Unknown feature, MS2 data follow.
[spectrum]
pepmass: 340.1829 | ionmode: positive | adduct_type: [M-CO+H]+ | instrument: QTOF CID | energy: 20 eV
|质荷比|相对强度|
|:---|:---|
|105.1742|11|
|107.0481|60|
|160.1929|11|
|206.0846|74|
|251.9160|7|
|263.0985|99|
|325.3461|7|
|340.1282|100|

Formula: C21H22FN3O2
Smiles: O=C(Nc1ccc(F)cc1)C(c1ccccc1)N1CCN(C2CC2)C(=O)C1
